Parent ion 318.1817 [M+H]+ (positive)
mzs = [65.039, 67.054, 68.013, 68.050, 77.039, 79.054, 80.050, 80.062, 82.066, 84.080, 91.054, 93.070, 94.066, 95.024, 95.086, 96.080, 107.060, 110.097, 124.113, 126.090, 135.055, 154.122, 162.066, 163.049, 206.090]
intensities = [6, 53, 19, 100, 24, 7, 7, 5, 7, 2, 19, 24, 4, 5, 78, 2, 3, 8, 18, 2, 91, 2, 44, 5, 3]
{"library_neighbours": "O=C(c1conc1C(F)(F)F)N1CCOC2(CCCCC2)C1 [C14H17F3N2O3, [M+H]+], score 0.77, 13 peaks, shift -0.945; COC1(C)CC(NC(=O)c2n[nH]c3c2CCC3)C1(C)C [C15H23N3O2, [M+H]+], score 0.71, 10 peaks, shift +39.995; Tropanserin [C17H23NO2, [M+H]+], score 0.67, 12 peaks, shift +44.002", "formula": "C17H23N3O3", "precursor_ion": "C17H24N3O3+", "fragments": "135.055 C7H7N2O+, 95.086 C7H11+, 68.050 C4H6N+", "smiles": "O=C(c1cc(=O)[nH]c(C2CC2)n1)N1CCOC2(CCCCC2)C1", "name": "2-cyclopropyl-6-{1-oxa-4-azaspiro[5.5]undecane-4-carbonyl}-3,4-dihydropyrimidin-4-one", "instrument": "Bruker timsTOF Pro 2", "collision_energy": "60 eV", "ccs": "180.7"}
